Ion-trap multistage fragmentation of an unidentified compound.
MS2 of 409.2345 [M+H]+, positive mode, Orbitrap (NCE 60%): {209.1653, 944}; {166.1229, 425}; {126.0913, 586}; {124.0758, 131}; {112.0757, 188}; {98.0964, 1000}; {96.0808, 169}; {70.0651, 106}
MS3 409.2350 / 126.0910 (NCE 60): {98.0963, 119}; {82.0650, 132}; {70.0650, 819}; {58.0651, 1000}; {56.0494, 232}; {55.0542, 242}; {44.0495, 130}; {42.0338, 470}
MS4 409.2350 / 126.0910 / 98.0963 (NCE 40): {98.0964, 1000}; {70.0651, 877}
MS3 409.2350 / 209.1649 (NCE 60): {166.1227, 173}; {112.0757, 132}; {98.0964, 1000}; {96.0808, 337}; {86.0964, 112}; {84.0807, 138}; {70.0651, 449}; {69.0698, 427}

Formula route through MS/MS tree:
C22H29N6O2+, minus C15H17N5O gives C7H12NO+, minus CO gives C6H12N+
C22H29N6O2+, minus C10H8N4O gives C12H21N2O+
Question: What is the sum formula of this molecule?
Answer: C22H28N6O2
Question: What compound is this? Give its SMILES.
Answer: Cn1c(=O)c2ccccc2n2c(CN3CCC(C(=O)N4CCCCC4)CC3)nnc12
